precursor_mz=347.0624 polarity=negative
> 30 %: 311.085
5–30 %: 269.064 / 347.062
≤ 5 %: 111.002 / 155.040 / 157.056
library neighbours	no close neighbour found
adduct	[M+Cl]-
neutral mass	312.0939
formula	C10H16N8S2
neutral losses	ClH (hydrogen chloride) to 311.085
class	Azoles / Thiazoles
smiles	c1sc(N=C(N)N)nc1CSCCNC(=NC)NC#N
name	Tiotidine
instrument	Orbitrap ID-X
collision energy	NCE 15%
